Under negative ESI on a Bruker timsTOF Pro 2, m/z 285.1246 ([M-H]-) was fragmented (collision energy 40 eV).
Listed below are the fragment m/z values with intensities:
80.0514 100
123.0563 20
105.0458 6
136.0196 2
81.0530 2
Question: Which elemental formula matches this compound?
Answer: C16H18N2O3
Question: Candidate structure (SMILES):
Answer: COC(=O)CC(NC(=O)c1c[nH]cc1C)c1ccccc1
